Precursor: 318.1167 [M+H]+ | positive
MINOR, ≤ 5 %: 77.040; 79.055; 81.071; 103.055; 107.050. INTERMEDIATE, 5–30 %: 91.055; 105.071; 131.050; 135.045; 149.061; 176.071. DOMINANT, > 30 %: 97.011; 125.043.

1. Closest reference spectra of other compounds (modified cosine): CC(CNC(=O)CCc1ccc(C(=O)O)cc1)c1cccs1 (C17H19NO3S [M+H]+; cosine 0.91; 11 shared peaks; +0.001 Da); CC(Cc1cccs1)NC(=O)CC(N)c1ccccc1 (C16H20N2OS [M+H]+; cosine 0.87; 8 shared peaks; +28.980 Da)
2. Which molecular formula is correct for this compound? C17H19NO3S
3. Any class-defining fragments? 91.055 = benzyl/tropylium
4. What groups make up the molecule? carboxylic acid, amide, benzene ring, thiophene
5. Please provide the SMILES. CC(Cc1cccs1)NC(=O)CCc1ccc(C(=O)O)cc1
6. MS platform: Bruker timsTOF Pro 2
7. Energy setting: 40 eV
8. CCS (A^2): 174.0
